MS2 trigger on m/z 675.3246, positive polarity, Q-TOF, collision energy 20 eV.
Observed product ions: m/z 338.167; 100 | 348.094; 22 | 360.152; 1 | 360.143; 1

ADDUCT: [2M+H]+
FORMULA: C20H20FN3O
FRAGMENTS: 338.167 C20H21FN3O+
